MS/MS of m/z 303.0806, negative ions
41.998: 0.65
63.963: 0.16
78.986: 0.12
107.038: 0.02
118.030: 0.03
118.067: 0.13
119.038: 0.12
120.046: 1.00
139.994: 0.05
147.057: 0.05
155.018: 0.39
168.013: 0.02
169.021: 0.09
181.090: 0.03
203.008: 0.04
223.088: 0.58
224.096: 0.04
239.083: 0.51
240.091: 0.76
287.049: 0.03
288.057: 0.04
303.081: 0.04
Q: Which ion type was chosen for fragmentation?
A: [M-H]-
Q: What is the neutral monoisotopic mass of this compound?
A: 304.0882
Q: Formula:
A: C15H16N2O3S
Q: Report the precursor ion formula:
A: C15H15N2O3S-
Q: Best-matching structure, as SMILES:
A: CS(=O)(=O)c1ccc(NCc2ccc(C(N)=O)cc2)cc1
Q: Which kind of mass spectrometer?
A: Orbitrap ID-X
Q: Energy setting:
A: NCE 45%
